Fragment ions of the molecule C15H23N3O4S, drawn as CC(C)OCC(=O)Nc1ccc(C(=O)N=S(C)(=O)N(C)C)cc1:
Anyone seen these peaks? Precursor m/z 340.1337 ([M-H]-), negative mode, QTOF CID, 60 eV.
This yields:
strong (>30%): 117.0459
medium (5-30%): 207.9961 120.0447 [C7H6NO-] 118.0295 [C7H4NO-]
weak (<5%): 217.0976 191.0936 175.0504 162.0189 149.0495 [C8H7NO2-] 147.0573 91.0422
CCS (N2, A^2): 193.2
